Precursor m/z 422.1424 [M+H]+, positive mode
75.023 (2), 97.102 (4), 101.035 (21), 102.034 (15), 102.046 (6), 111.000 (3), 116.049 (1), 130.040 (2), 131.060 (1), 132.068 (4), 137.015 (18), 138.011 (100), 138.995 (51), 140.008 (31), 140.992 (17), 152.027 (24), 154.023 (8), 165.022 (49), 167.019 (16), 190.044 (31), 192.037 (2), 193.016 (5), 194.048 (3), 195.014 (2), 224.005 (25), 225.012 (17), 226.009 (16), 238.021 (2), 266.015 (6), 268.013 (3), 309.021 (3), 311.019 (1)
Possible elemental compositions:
C18H29Cl2N3O2S (-1.5 ppm), C19H24ClN5O2S (+2.8 ppm), C18H23ClF3N3O3 (-6.8 ppm); 175 CHNOPSFCl formulas within 10 ppm
Formula:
C19H24ClN5O2S
Present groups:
amide, imide, urea, thioether, benzene ring, aryl chloride
Translate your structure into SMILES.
CC1CCCCC1NC(=O)NC(=O)CSc1nnc(-c2ccccc2Cl)n1C
State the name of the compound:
3-(2-{[5-(2-chlorophenyl)-4-methyl-4H-1,2,4-triazol-3-yl]sulfanyl}acetyl)-1-(2-methylcyclohexyl)urea
Instrument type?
Bruker timsTOF Pro 2
Which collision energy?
60 eV
Collision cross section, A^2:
206.8
